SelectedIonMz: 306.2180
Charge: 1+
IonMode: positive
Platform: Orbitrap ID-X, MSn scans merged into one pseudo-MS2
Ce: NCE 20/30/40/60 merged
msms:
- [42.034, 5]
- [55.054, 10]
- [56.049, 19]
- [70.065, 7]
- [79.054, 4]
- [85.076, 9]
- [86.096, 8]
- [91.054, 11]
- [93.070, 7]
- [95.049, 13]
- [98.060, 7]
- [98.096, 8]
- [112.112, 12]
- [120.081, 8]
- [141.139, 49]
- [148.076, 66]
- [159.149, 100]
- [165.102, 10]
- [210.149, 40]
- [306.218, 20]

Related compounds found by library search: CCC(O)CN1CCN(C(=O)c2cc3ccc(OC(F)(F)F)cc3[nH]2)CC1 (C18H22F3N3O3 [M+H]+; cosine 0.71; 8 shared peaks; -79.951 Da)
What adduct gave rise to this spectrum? [M+H]+
Which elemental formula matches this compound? C17H27N3O2
Peak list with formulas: 159.149 C8H19N2O+; 148.076 C9H10NO+; 141.139 C8H17N2+
Structure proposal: CC(C)(O)CN1CCN(C(=O)c2cc3c([nH]2)CCCC3)CC1
